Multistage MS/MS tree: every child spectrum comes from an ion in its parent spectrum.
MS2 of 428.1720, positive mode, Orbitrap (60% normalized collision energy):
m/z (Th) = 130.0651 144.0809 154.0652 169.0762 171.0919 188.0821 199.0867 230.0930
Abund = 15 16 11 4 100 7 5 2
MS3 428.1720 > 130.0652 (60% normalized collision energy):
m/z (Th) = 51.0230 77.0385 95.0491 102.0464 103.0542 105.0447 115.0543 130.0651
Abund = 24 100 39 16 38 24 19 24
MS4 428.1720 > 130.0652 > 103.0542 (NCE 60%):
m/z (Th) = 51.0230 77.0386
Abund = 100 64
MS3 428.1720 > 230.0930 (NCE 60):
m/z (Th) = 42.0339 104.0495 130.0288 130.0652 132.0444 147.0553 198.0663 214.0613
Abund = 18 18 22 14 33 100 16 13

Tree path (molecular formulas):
C24H22N5O3+ -(C15H14N4O3)-> C9H8N+ -(CHN)-> C8H7+
C24H22N5O3+ -(C12H10N2O)-> C12H12N3O2+
- Fragmented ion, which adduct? [M+H-H2O]+
- Empirical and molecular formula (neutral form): C24H23N5O4
- Which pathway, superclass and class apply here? Alkaloids > Anthranilic acid alkaloids > Quinazoline alkaloids
- In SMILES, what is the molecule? CC1NC2N(C1=O)c1ccccc1C2(O)CC1C(=O)NC(C)c2nc3ccccc3c(=O)n21
- Which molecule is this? Fumiquinazoline a
- Known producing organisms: Aspergillus fumigatus
